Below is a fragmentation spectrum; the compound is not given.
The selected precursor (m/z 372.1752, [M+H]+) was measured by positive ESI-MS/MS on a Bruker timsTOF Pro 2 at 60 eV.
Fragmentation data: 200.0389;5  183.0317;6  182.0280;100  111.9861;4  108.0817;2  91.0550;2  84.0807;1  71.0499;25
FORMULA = C20H25N3O2S
SMILES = Cc1cccc(NC2CCN(C(=O)c3csc(C4CCCO4)n3)CC2)c1
